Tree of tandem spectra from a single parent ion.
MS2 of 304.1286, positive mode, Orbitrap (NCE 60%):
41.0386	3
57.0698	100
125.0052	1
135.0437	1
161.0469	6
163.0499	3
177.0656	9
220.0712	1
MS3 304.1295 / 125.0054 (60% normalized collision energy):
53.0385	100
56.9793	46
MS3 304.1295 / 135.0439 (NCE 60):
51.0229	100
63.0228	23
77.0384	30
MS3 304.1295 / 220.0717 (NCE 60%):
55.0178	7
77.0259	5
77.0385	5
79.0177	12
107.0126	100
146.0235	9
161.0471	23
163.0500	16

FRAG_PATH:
C15H18N3O4+, minus C7H11N3O2 gives C8H7O2+
C15H18N3O4+, minus C5H8O gives C10H10N3O3+
State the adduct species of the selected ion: [M+H]+
What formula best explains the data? C15H17N3O4
Give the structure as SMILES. n1nc(NC(=O)C(C)(C)C)oc1-c1ccc2c(c1)OCCO2
